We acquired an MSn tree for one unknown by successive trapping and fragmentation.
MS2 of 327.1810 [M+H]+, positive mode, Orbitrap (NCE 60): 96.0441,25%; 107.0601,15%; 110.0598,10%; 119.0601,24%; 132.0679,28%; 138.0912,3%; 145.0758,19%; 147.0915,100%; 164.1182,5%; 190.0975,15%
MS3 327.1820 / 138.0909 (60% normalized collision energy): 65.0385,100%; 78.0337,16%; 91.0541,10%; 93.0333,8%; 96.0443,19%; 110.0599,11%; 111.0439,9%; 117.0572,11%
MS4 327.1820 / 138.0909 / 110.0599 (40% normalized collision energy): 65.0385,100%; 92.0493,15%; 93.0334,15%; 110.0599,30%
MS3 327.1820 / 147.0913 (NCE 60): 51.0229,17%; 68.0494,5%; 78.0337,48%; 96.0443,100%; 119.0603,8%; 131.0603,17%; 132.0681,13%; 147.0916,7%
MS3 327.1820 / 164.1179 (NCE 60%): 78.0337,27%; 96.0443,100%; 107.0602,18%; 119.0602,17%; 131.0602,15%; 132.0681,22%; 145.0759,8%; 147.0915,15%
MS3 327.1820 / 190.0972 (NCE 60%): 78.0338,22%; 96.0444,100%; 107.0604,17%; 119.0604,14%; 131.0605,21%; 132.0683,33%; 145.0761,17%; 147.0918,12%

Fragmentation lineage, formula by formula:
C18H23N4O2+, minus C10H11N3O gives C8H12NO+, minus C2H4 gives C6H8NO+
C18H23N4O2+, minus C9H12N2O2 gives C9H11N2+
C18H23N4O2+, minus C9H9NO2 gives C9H14N3+
C18H23N4O2+, minus C8H11NO gives C10H12N3O+
1. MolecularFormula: C18H22N4O2
2. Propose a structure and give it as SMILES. C(=O)(Nc1cccc(OCC)c1)NC1CCN(c2ccccn2)C1
